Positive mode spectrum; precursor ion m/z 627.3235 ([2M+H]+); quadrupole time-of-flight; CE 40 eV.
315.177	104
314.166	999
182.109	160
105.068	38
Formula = C18H20FN3O
Smiles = O=C(CCc1ccccc1)N1CCN(c2ncccc2F)CC1
